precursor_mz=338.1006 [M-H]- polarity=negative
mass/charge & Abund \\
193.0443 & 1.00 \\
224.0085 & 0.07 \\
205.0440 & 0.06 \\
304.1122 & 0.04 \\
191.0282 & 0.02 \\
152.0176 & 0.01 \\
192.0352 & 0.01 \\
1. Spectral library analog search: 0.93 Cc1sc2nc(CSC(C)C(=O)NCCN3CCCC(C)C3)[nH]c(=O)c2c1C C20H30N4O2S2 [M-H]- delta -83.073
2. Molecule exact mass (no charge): 339.1075
3. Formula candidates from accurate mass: C15H21N3O2S2 (+1.1 ppm), C9H18ClN7O5 (+6.1 ppm), C7H17F4N7O2S (-6.4 ppm), C15H18FN3O3S (+7.6 ppm); 71 CHNOPSFCl formulas within 10 ppm
4. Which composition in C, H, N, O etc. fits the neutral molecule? C15H21N3O2S2
5. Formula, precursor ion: C15H20N3O2S2-
6. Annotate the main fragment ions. 224.0085 C9H8N2OS2-; 193.0443 C9H9N2OS-
7. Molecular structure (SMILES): Cc1sc2nc(CSCC(=O)NC(C)(C)C)[nH]c(=O)c2c1C
8. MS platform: Bruker timsTOF Pro 2
9. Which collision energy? 40 eV
10. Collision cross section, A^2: 181.3
